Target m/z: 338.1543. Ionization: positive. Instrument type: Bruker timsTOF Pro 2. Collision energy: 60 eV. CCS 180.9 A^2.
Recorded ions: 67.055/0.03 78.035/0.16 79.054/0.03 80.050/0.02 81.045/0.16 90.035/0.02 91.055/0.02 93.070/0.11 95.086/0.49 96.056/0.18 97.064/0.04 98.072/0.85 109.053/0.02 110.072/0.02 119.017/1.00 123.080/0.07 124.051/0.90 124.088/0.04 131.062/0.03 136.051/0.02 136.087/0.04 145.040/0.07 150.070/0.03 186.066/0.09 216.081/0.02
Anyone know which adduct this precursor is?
[M+H]+
Determine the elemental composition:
C16H23N3O3S
Write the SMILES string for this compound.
Cc1cc(NC(=O)CC2=CCCCC2)n(C2CCS(=O)(=O)C2)n1
